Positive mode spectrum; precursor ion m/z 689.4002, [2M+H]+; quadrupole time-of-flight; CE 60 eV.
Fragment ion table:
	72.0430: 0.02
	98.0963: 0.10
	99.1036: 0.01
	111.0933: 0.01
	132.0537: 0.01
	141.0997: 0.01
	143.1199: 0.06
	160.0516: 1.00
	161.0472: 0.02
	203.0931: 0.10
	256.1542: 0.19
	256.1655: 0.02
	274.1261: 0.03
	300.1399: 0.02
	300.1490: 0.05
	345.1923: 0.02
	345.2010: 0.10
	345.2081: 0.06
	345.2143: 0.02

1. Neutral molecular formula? C17H24N6O2
2. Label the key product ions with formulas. 203.0931 C10H11N4O+; 160.0516 C8H6N3O+; 98.0963 C6H12N+
3. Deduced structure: Cc1[nH]nc2ncc(C(=O)N3CCN(C(=O)N(C)C)CC3(C)C)cc12
